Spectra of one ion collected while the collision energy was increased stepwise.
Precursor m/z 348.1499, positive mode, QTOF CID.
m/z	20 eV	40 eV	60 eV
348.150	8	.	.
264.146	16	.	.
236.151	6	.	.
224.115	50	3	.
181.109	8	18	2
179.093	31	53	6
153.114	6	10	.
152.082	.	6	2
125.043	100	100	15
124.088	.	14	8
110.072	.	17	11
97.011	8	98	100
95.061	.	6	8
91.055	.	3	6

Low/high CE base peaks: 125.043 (C7H9S+) / 97.011 (C5H5S+).
Adduct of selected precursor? [M+H]+
For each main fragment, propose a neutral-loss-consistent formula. 264.146 C12H18N5O2+; 224.115 C9H14N5O2+; 181.109 C8H13N4O+; 179.093 C8H11N4O+; 125.043 C7H9S+; 124.088 C6H10N3+; 110.072 C5H8N3+; 97.011 C5H5S+
Formula: C16H21N5O2S
What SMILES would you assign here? CCC(NC(=O)N1CCN(c2cnn(C)c2)C(=O)C1)c1cccs1
